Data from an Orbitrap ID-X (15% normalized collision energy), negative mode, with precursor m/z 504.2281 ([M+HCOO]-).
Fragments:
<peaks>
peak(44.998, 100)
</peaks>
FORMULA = C23H33N5O3S
SMILES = CCn1cnc(S(=O)(=O)N2CCC(C(=O)N3CCN(c4cc(C)ccc4C)CC3)CC2)c1
NAME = 1-(2,5-DIMETHYLPHENYL)-4-{1-[(1-ETHYL-1H-IMIDAZOL-4-YL)SULFONYL]PIPERIDINE-4-CARBONYL}PIPERAZINE
